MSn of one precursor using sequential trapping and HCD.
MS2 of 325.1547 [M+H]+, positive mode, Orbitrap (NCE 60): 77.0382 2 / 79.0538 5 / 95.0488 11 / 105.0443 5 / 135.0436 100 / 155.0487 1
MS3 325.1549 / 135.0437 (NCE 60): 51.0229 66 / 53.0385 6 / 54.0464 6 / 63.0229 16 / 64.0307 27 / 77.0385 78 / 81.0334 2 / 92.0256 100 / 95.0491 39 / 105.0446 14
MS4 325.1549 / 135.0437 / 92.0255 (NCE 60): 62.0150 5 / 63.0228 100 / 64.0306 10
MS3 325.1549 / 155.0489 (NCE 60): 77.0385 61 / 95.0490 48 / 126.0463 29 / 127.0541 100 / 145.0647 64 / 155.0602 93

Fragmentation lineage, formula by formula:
C19H21N2O3+, minus C11H14N2O gives C8H7O2+, minus C2H3O gives C6H4O+
C19H21N2O3+, minus C8H14N2O2 gives C11H7O+
1. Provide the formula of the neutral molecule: C19H20N2O3
2. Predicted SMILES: c1cc(N2CCC(NC(=O)c3ccccc3OC)C2=O)ccc1C
3. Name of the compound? 2-methoxy-N-[1-(4-methylphenyl)-2-oxopyrrolidin-3-yl]benzamide
